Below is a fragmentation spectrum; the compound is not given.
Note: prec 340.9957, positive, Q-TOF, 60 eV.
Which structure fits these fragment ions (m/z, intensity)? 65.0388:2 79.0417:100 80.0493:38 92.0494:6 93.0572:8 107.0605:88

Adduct [M+H]+ -> M = 340.9957 - 1.0073 = 339.9884 Da
Elemental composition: C13H13BrN2O2S, +0.9 ppm, RDBE 8.
Peak-by-peak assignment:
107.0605 C6H7N2+, loss of C7H7BrO2S
93.0572 C6H7N+, loss of C7H7BrNO2S
92.0494 C6H6N+, loss of C7H8BrNO2S
80.0493 C5H6N+, loss of C8H8BrNO2S
79.0417 C5H5N+, loss of C8H9BrNO2S
It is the C13H13BrN2O2S compound drawn as Cc1cc(Br)cc(S(=O)(=O)NCc2cccnc2)c1.
